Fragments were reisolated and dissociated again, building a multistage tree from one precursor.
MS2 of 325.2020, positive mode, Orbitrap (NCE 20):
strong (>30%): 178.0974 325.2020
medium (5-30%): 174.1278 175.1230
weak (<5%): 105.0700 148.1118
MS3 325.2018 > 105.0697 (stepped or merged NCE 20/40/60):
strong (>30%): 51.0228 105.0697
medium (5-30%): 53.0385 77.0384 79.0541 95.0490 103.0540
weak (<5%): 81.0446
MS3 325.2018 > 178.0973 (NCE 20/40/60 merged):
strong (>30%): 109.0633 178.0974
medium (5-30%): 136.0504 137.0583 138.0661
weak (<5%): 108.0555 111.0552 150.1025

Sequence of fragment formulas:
C19H25N4O+ -(C11H16N4O)-> C8H9+
C19H25N4O+ -(C10H13N)-> C9H12N3O+
Which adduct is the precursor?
[M+H]+
Which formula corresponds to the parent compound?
C19H24N4O
Output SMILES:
O=c1c(N2CCN(CCc3ccccc3)CC2)nccn1C1CC1
